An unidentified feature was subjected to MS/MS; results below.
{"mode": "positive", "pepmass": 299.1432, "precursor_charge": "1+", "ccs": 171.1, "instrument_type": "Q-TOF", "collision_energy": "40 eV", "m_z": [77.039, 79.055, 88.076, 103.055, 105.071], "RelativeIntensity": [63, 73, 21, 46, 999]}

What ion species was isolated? [M+H]+. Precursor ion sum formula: C14H23N2O3S+. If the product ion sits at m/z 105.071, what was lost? C6H14N2O3S. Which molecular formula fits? C14H22N2O3S. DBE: 5. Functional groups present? secondary amine; sulfonamide; benzene ring; morpholine. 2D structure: Cc1ccccc1CNCCS(=O)(=O)N1CCOCC1.
